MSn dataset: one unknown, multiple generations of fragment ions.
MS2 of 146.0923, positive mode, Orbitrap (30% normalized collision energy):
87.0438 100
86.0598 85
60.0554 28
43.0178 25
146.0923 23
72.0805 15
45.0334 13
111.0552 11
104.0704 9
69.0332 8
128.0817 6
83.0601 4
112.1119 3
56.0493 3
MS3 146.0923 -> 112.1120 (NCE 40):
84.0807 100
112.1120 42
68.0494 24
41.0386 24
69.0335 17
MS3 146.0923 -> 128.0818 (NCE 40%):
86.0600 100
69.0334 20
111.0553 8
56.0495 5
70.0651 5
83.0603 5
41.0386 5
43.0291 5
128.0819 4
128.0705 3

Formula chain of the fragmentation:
C5H12N3O2+ -(H2O)-> C5H10N3O+
Adduct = [M+H]+
Formula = C5H11N3O2
Name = 4-Guanidinobutyric acid
Smiles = NC(N)=NCCCC(=O)O
Reported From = Arctium lappa
